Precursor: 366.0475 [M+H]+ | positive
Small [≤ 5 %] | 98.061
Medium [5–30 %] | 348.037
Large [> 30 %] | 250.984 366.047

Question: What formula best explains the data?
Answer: C16H15NO5S2
Question: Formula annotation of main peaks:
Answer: 348.037 C16H14NO4S2+; 250.984 C11H7O3S2+; 98.061 C5H8NO+
Question: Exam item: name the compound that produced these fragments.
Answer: 1-[5-(benzenesulfonyl)thiophene-2-carbonyl]pyrrolidine-3-carboxylic acid
Question: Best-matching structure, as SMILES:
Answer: O=C(O)C1CCN(C(=O)c2ccc(S(=O)(=O)c3ccccc3)s2)C1
Question: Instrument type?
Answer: Bruker timsTOF Pro 2
Question: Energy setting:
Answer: 20 eV
Question: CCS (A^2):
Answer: 186.5
